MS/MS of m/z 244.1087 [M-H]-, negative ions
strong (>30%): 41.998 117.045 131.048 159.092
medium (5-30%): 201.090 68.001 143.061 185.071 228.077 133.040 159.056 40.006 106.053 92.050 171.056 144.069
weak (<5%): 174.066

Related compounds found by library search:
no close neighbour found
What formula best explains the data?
C13H15N3O2
Give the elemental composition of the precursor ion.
C13H14N3O2-
Product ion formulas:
131.048 C7H5N3-; 117.045 C7H5N2-; 41.998 CNO-
Fragment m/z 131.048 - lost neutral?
C6H9O2
Please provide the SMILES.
CC(=O)Nc1ccc(C2=NNC(=O)CC2C)cc1
Instrument:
Orbitrap ID-X
Collision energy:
60% (normalized)
